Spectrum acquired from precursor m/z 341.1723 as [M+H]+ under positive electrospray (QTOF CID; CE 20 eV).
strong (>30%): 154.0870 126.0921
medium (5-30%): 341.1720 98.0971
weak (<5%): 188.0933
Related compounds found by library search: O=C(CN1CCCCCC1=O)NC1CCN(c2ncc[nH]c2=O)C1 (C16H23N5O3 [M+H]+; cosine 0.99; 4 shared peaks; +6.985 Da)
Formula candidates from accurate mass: C17H20N6O2 (+0.7 ppm), C19H26F2OS (-6.5 ppm), C19H29ClOS (+6.6 ppm), C12H26FN4O4P (-7.5 ppm), C14H30ClN2O3P (-9.5 ppm); 47 CHNOPSFCl formulas within 10 ppm
State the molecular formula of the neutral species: C17H20N6O2
Annotate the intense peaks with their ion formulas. 188.0933 C9H10N5+; 126.0921 C7H12NO+; 98.0971 C6H12N+
Compound: 1-[(3-{5,7-dimethylpyrazolo[1,5-a]pyrimidin-3-yl}-1,2,4-oxadiazol-5-yl)methyl]azepan-2-one
Structural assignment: Cc1cc(C)n2ncc(-c3noc(CN4CCCCCC4=O)n3)c2n1
